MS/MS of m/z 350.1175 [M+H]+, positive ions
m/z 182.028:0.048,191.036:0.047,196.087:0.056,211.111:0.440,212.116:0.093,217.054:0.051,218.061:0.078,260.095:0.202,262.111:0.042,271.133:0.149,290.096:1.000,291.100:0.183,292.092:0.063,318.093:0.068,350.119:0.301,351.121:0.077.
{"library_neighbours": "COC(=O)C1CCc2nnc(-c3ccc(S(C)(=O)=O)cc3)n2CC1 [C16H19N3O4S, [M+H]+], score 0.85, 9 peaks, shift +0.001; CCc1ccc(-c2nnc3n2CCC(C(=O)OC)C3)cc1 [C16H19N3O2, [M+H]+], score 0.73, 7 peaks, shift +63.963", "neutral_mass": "349.1096", "formula": "C16H19N3O4S", "fragments": "318.093 C15H16N3O3S+, 290.096 C14H16N3O2S+, 271.133 C15H17N3O2+, 196.087 C12H10N3+", "neutral_losses": "CH4O (methanol) to 318.093", "groups": "ester; sulfone; methoxy; benzene ring", "smiles": "COC(=O)C1CCc2nnc(-c3cccc(S(C)(=O)=O)c3)n2CC1", "instrument": "Bruker timsTOF Pro 2", "collision_energy": "40 eV", "ccs": "185.6"}
